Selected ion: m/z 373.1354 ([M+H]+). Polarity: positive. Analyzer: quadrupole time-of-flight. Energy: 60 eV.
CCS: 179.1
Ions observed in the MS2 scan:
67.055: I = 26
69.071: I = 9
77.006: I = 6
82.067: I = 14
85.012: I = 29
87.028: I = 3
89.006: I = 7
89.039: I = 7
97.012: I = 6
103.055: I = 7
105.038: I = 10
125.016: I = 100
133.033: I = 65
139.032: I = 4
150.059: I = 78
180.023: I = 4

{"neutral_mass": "372.1274", "precursor_ion": "C17H26ClN2O3S+", "fragments": "150.059 C5H12NO2S+; 133.033 C5H9O2S+; 105.038 C4H9OS+; 89.039 C7H5+; 85.012 C4H5S+; 82.067 C5H8N+; 69.071 C5H9+; 67.055 C5H7+", "formula": "C17H25ClN2O3S", "rdbe": "6", "groups": "urea; benzene ring; aryl chloride", "smiles": "CC(C)C(CNC(=O)NCC1CCCS1(=O)=O)c1ccc(Cl)cc1"}
